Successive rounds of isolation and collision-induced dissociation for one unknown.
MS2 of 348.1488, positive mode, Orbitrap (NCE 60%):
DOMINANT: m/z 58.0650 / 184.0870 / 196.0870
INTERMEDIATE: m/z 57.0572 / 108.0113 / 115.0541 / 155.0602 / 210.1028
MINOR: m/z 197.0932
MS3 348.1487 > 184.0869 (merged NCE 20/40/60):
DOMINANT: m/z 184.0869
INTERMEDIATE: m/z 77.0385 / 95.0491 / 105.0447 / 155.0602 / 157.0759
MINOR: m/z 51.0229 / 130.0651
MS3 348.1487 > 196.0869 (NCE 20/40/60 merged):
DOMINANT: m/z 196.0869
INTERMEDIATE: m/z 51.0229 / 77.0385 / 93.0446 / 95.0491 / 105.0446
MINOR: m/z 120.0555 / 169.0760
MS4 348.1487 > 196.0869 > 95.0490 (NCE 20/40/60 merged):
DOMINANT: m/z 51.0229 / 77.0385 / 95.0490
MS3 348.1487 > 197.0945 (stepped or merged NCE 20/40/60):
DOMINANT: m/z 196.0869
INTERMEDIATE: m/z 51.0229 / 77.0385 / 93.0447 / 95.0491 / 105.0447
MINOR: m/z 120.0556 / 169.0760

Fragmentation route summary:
C16H22N5O2S+ -(C5H12N2O2S)-> C11H10N3+
C16H22N5O2S+ -(C4H12N2O2S)-> C12H10N3+
C16H22N5O2S+ -(C4H11N2O2S)-> C12H11N3+
Question: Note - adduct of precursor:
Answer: [M+H]+
Question: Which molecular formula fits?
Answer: C16H21N5O2S
Question: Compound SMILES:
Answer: CN(C)S(=O)(=O)N(C)C1CN(c2ccc(-c3ccccc3)nn2)C1
